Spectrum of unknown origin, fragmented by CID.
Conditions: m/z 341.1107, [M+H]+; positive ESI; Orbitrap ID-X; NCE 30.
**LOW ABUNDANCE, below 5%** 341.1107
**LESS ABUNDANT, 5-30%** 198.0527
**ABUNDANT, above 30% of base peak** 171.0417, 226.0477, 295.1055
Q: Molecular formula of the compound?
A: C16H15F3N2O3
Q: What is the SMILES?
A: O=C(O)C1CCCN1Cc1coc(-c2ccccc2C(F)(F)F)n1
